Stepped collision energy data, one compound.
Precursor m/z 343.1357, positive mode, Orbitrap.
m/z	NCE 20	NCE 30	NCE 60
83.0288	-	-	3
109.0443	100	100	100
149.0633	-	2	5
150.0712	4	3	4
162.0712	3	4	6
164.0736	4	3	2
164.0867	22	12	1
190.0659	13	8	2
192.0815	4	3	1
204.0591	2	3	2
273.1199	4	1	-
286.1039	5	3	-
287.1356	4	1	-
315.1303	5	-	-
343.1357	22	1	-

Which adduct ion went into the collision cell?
[M+H]+
Fragment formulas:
109.0443 C7H6F+
Which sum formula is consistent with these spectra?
C18H16F2N4O
Compound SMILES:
Cc1ccc(F)cc1-n1nnc(C(=O)NCc2ccccc2F)c1C
